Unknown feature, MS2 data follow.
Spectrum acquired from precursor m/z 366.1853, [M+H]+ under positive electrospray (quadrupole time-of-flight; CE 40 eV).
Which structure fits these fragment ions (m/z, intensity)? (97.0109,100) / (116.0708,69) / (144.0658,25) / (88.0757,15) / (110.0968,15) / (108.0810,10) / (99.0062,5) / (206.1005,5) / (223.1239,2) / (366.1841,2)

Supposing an [M+H]+ ion, M works out to 366.1853 - 1.0073 = 365.1780 Da.
Elemental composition C18H27N3O3S (+1.9 ppm, RDBE 7), picked from 52 formulas within 10 ppm.
Peak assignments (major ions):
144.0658 C6H10NO3+, loss of C12H18N2S
116.0708 C5H10NO2+, loss of C13H18N2OS
110.0968 C7H12N+, loss of C11H16N2O3S
97.0109 C5H5S+, loss of C13H23N3O3
88.0757 C4H10NO+, loss of C14H18N2O2S
Assign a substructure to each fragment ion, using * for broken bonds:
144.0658 *C(=O)CN(C)C(=O)COC
116.0708 *CN(C)C(=O)COC
110.0968 *C1CC12CCNCC2
97.0109 *Cc1ccsc1
On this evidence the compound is N-[({6-azaspiro[2.5]octan-1-yl}[(thiophen-3-yl)methyl]carbamoyl)methyl]-2-methoxy-N-methylacetamide (C18H27N3O3S), SMILES COCC(=O)N(C)CC(=O)N(Cc1ccsc1)C1CC12CCNCC2.
